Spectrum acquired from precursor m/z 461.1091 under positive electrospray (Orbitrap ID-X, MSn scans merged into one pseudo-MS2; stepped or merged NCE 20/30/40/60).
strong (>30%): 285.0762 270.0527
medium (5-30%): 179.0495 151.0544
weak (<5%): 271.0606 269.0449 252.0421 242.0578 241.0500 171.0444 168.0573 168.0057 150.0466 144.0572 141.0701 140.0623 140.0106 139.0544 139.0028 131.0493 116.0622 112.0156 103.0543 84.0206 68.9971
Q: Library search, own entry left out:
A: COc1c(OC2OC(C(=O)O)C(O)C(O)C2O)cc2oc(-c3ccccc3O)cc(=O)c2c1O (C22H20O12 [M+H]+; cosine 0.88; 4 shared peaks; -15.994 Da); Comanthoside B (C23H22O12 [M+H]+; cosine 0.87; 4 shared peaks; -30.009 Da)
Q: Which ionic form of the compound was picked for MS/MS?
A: [M+H]+
Q: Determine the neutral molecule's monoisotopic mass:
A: 460.1006
Q: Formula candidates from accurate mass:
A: C13H20ClF3N8O3S (-0.3 ppm), C22H20O11 (+2.7 ppm), C16H18F6N4O3S (+3.1 ppm), C13H17FN10O6S (-4.1 ppm), C13H17ClF4N8O4 (+4.5 ppm); 195 CHNOPSFCl formulas within 5 ppm
Q: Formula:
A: C22H20O11
Q: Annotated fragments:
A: 285.0762 C16H13O5+, 271.0606 C15H11O5+, 270.0527 C15H10O5+, 242.0578 C14H10O4+, 241.0500 C14H9O4+
Q: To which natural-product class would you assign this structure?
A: Shikimates and Phenylpropanoids > Flavonoids > Flavones
Q: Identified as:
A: Wogonoside
Q: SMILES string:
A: COc1c(OC2OC(C(=O)O)C(O)C(O)C2O)cc(O)c2c(=O)cc(-c3ccccc3)oc12
Q: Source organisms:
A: Scutellaria baicalensis, Scutellaria comosa and 12 more
